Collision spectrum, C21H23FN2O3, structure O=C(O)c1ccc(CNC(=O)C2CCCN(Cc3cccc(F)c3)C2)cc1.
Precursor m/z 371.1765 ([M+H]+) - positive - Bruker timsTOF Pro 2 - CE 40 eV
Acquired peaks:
above 30% of base peak: 109.046 [C7H6F+]	192.119 [C12H15FN+]. 5-30%: 220.115 [C13H15FNO+]	135.046	152.088 [C9H11FN+]. below 5%: 371.177 [C21H24FN2O3+]	84.082 [C5H10N+]	83.031	107.050.
